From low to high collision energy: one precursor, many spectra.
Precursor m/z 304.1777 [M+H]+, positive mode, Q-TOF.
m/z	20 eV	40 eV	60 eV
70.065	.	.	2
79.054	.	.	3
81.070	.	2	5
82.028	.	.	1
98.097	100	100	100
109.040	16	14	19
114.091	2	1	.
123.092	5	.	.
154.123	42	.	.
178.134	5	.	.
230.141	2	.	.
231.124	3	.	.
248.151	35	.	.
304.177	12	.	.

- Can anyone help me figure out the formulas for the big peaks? 248.151 C12H18N5O+; 154.123 C9H16NO+; 109.040 C5H5N2O+; 98.097 C6H12N+
- What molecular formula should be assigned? C15H21N5O2
- Give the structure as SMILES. c1(-c2nc(C3CCCCCN3C(=O)CC)no2)cnn(C)c1
